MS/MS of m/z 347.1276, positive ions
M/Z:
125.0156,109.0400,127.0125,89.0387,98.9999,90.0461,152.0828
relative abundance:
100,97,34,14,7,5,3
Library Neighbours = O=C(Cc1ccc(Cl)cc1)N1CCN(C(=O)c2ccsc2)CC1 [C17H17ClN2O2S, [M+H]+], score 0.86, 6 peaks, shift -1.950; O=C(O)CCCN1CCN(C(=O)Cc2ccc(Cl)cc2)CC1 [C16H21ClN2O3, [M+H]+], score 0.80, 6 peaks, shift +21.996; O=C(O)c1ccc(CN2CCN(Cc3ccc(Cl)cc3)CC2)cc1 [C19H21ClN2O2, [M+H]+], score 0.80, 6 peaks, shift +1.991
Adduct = [M+H]+
Formula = C17H19ClN4O2
Precursor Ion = C17H20ClN4O2+
Diagnostic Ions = 125.0156 = chlorobenzyl
Smiles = Cn1nccc1C(=O)N1CCN(C(=O)Cc2ccccc2Cl)CC1
Instrument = Bruker timsTOF Pro 2
Collision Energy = 60 eV
Ccs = 177.2
